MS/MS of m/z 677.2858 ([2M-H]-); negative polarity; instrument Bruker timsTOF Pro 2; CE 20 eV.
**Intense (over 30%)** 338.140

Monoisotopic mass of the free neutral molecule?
339.1471
So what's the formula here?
C20H21NO4
